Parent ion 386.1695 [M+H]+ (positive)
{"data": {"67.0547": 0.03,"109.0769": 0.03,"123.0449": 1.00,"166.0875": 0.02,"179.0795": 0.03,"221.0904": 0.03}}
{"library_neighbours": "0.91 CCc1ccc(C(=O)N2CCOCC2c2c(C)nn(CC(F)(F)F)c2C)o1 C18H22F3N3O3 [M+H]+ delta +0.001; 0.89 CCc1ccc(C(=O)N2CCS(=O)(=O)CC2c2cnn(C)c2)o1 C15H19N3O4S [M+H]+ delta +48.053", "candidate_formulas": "C18H22F3N3O3 (+2.3 ppm), C21H21F2N3O2 (+5.3 ppm), C14H18F3N9O (+9.3 ppm); 87 CHNOPSFCl formulas within 10 ppm", "formula": "C18H22F3N3O3", "precursor_ion": "C18H23F3N3O3+", "smiles": "Cc1cc(C)c(C(=O)N2CCOCC2c2c(C)nn(CC(F)(F)F)c2C)o1", "instrument": "Bruker timsTOF Pro 2", "collision_energy": "60 eV", "ccs": "187.9"}
